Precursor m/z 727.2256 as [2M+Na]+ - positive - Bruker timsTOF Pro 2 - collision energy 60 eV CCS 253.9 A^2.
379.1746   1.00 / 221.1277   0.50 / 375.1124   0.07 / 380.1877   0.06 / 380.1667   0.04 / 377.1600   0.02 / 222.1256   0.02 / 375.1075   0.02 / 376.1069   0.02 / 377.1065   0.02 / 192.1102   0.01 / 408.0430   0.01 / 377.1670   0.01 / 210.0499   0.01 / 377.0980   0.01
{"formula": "C17H21ClN2O4", "smiles": "O=C(c1c(O)cccc1Cl)N1CCCC(C(=O)N2CCOCC2)C1"}
